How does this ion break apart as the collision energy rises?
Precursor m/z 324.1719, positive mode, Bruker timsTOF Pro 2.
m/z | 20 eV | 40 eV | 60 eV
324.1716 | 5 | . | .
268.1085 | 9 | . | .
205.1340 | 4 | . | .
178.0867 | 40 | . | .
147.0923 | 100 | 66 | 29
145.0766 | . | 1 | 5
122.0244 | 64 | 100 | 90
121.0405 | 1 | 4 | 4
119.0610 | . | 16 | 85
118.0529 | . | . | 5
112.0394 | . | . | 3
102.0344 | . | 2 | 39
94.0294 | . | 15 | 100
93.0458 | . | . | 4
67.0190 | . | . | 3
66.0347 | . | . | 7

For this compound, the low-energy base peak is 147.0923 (C9H11N2+) and the high-energy base peak is 94.0294 (C5H4NO+).
Q: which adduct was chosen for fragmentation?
[M+H]+
Can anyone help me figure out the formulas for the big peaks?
178.0867 C10H12NO2+; 147.0923 C9H11N2+; 122.0244 C6H4NO2+; 119.0610 C7H7N2+; 102.0344 C7H4N+; 94.0294 C5H4NO+
Molecular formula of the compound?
C19H21N3O2
SMILES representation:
C#Cc1ccnc(N(CC)C(=O)c2cccnc2OCC(C)C)c1
Can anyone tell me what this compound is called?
N-ethyl-N-(4-ethynylpyridin-2-yl)-2-(2-methylpropoxy)pyridine-3-carboxamide
